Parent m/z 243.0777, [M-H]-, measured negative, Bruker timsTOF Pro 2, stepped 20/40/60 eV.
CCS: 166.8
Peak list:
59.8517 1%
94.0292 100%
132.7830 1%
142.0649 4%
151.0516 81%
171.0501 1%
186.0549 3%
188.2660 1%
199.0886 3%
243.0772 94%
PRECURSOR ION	C13H11N2O3-
FORMULA	C13H12N2O3
RDBE	9
GROUPS	amide, phenol, benzene ring, pyridine
SMILES	CNC(=O)c1cc(Oc2cccc(O)c2)ccn1
